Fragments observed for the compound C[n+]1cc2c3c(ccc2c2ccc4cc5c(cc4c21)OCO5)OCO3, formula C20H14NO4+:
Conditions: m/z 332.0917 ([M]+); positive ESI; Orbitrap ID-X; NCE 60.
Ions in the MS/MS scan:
{332.0924 / 12 (C20H14NO4+); 317.0690 / 33 (C19H11NO4+); 304.0975 / 27 (C19H14NO3+); 302.0819 / 16 (C19H12NO3+); 289.0742 / 11 (C18H11NO3+); 276.1027 / 15 (C18H14NO2+); 275.0948 / 14 (C18H13NO2+); 274.0870 / 100 (C18H12NO2+); 261.0791 / 13 (C17H11NO2+); 248.1075 / 12; 247.0998 / 12 (C17H13NO+); 246.0918 / 74 (C17H12NO+); 244.0762 / 39 (C17H10NO+); 233.0842 / 10; 218.0969 / 46; 216.0813 / 33}
